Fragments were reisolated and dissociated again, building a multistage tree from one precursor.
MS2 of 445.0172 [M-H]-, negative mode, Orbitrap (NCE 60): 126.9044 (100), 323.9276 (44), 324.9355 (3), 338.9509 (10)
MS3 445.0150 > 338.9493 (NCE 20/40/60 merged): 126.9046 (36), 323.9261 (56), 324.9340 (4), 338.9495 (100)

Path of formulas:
C18H14IN4O2- -(C7H8N)-> C11H6IN3O2-
Formula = C18H15IN4O2
Smiles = [nH]1c(=O)n(C(C)c2ccccn2)c2c1cnc1cc(I)c(OC)cc12
